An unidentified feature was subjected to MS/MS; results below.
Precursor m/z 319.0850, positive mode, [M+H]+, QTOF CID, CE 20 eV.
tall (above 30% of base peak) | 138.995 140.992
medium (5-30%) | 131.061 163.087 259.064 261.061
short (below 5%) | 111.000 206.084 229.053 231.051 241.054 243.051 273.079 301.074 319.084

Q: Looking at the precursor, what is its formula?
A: C16H16ClN2O3+
Q: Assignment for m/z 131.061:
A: C8H7N2+
Q: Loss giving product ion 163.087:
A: C7H5ClO2
Q: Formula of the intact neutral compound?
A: C16H15ClN2O3
Q: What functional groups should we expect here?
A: amide; methoxy; benzene ring; aryl chloride
Q: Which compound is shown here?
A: 4-chloro-N-[2-(2-methoxyacetamido)phenyl]benzamide
Q: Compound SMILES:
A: COCC(=O)Nc1ccccc1NC(=O)c1ccc(Cl)cc1
